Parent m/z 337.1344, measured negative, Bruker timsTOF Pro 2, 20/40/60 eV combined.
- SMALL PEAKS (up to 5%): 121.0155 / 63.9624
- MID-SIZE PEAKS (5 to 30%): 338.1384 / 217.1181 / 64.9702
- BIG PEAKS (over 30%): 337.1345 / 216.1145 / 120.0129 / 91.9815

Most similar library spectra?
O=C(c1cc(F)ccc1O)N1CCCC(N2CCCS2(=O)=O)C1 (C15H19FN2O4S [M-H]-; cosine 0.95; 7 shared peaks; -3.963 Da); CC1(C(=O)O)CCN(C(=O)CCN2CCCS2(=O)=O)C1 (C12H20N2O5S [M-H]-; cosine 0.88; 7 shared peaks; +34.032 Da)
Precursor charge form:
[M-H]-
Possible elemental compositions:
C15H22N4O3S (+1.2 ppm), C20H19FN2O2 (-4.1 ppm), C11H22N4O8 (-6.2 ppm), C12H23ClF4N2O2 (+9.6 ppm); 52 CHNOPSFCl formulas within 10 ppm
State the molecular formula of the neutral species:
C15H22N4O3S
Exercise: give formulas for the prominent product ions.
216.1145 C12H14N3O-; 120.0129 C3H6NO2S-; 91.9815 CH2NO2S-; 64.9702 HO2S-; 63.9624 O2S-
Give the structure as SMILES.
O=C(c1n[nH]c2c1CCC2)N1CCCC(N2CCCS2(=O)=O)C1
